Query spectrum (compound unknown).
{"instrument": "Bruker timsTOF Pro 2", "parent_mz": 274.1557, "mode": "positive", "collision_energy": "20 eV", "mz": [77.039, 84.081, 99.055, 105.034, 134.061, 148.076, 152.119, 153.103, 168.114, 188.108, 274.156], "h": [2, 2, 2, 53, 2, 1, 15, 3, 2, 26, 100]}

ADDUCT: [M+H]+
DIAGNOSTIC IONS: 105.034 = benzoyl, 77.039 = phenyl
FORMULA: C15H19N3O2
SMILES: O=C(c1ccccc1)N1CCCC(N2CCNC2=O)C1
